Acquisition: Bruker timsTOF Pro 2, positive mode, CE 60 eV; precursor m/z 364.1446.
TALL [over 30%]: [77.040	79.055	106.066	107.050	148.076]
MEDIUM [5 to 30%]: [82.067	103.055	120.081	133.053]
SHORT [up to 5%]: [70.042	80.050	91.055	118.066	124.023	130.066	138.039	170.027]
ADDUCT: [M+H]+
PRECURSOR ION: C16H22N5O3S+
FORMULA: C16H21N5O3S
SMILES: C1(n2cncn2)CCN(S(=O)(=O)c2ccc(C)c(NC(C)=O)c2)CC1
